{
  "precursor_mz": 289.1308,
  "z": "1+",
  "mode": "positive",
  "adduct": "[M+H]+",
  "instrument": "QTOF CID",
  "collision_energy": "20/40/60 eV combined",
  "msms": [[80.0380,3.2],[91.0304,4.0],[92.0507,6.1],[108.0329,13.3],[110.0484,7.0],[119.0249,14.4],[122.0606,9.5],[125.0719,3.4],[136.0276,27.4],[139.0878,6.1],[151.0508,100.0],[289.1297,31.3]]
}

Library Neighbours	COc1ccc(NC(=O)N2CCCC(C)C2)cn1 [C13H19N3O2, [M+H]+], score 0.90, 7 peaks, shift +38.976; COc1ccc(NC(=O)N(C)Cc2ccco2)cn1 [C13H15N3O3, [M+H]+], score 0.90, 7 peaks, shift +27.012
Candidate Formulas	C13H21ClN2O3 (-1.9 ppm), C14H16N4O3 (+4.5 ppm), C10H21FO8 (+5.1 ppm), C10H22ClFN2O4 (-5.9 ppm), C8H17N8O2P (+8.0 ppm); 29 CHNOPSFCl formulas within 10 ppm
Formula	C14H16N4O3
Fragments	151.0508 C7H7N2O2+, 136.0276 C6H4N2O2+, 119.0249 C6H3N2O+
Groups	methoxy, urea, pyridine
Smiles	COc1ccc(NC(=O)NCc2cccnc2OC)cn1
Name	3-(6-methoxypyridin-3-yl)-1-[(2-methoxypyridin-3-yl)methyl]urea
